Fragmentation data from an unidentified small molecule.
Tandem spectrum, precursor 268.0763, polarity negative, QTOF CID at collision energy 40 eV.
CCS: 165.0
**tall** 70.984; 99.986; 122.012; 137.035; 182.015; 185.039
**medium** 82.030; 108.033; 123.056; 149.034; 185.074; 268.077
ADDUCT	[M-H]-
NEUTRAL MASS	269.0834
PRECURSOR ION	C11H14N3O3S-
FRAGMENTS	185.039 C7H9N2O2S-; 182.015 C7H6N2O2S-; 123.056 C6H7N2O-; 99.986 C3H2NOS-; 70.984 C2HNS-
FORMULA	C11H15N3O3S
RDBE	6
GROUPS	amide; lactam; piperazine; thiazole
SMILES	CC(C)N1CCN(C(=O)c2csc(=O)[nH]2)CC1=O
